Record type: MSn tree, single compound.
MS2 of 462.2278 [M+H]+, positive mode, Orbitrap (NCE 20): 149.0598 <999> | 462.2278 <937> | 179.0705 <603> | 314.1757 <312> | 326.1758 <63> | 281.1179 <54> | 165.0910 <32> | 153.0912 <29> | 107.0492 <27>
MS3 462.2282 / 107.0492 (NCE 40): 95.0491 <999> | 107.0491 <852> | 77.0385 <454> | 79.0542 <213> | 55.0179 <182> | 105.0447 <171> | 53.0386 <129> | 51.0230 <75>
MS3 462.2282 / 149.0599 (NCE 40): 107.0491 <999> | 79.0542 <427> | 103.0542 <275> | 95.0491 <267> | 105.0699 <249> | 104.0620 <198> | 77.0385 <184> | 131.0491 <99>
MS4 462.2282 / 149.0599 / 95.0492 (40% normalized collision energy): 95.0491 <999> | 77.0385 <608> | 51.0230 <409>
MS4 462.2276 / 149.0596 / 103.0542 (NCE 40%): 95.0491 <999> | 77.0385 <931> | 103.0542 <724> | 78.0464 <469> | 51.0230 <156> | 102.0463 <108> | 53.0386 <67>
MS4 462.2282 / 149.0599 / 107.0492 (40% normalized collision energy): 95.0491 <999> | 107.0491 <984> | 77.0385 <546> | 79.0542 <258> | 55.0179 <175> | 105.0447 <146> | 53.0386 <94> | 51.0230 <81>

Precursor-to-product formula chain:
C28H32NO5+, minus C21H25NO4 gives C7H7O+
C28H32NO5+, minus C19H23NO3 gives C9H9O2+, minus C3H2O gives C6H7O+
C28H32NO5+, minus C19H23NO3 gives C9H9O2+, minus CH2O2 gives C8H7+
C28H32NO5+, minus C19H23NO3 gives C9H9O2+, minus C2H2O gives C7H7O+
What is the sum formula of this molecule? C28H31NO5
Any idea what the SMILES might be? COc1cc(C(=O)N(CCCc2ccccc2)Cc2ccc(CC(=O)O)cc2)cc(OC)c1C
